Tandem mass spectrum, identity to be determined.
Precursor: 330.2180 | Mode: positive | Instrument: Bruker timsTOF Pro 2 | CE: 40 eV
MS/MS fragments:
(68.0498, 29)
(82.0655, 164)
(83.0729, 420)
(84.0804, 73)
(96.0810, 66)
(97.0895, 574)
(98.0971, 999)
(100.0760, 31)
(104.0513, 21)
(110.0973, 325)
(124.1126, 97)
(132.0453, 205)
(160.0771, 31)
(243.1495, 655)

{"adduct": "[M+H]+", "neutral_losses": "C4H9NO (morpholine) to 243.1495", "formula": "C19H27N3O2", "groups": "tertiary amine, nitrile, benzene ring, morpholine, pyrrolidine", "smiles": "CC1C(N2CCOCC2)CCN1CCCOc1ccc(C#N)cc1"}
